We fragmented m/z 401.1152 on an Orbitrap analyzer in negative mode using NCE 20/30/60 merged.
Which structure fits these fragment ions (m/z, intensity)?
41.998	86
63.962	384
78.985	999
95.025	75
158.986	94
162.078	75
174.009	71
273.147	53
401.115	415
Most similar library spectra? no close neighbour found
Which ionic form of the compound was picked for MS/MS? [M-H]-
Top-ranked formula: C18H21F3N2O3S
Assign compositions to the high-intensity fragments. 158.986 C4H3N2O3S-; 78.985 CH3O2S-; 63.962 O2S-
Any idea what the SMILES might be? CC(c1nc(C2(c3cccc(C(F)(F)F)c3)CCCCC2)no1)S(C)(=O)=O
